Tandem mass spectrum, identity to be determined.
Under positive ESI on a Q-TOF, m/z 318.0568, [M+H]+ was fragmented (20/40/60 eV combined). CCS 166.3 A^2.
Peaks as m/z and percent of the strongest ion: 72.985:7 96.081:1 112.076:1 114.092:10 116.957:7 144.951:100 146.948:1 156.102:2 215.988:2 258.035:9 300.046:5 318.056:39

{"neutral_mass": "317.0489", "fragments": "300.046 C13H15ClNO3S+, 258.035 C11H13ClNO2S+, 144.951 C5H2ClOS+, 116.957 C4H2ClS+, 114.092 C6H12NO+", "formula": "C13H16ClNO4S", "smiles": "O=C(O)CCN(CC1CCCO1)C(=O)c1ccc(Cl)s1"}
